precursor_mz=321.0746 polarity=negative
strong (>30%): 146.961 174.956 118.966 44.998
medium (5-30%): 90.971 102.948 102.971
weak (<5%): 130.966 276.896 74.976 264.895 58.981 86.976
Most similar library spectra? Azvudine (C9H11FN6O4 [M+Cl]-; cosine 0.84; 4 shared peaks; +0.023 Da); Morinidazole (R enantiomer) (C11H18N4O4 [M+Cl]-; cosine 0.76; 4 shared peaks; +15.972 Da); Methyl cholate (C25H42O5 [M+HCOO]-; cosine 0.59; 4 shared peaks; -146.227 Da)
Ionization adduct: [M+Cl]-
Formula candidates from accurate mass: C13H18O7 (-0.2 ppm), C7H19FN6OS2 (+2.2 ppm), C14H19FO3S (+4.6 ppm); 18 CHNOPSFCl formulas within 5 ppm
Give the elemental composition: C13H18O7
Q: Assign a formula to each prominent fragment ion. 44.998 CHO2-
Substructure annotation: alcohol; glycoside; benzene ring
Identify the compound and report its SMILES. OCc1ccc(OC2OC(CO)C(O)C(O)C2O)cc1
Compound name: Gastrodin
Family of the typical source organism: Orchidaceae
MS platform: Orbitrap ID-X, MSn scans merged into one pseudo-MS2
Which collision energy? stepped or merged NCE 15/20/40/60
